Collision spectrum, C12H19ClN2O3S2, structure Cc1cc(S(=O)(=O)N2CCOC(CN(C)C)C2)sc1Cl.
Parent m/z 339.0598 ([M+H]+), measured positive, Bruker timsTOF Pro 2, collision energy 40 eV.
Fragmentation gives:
strong (>30%): 146.9672 194.9342 [C5H4ClO2S2+]
medium (5-30%): 84.0812 [C5H10N+] 86.9999 98.0605 [C5H8NO+] 100.0767 [C5H10NO+] 118.9725 130.9725 136.0070 [C3H6NO3S+] 237.9758 [C7H9ClNO2S2+] 267.9862 [C8H11ClNO3S2+] 339.0608 [C12H20ClN2O3S2+]
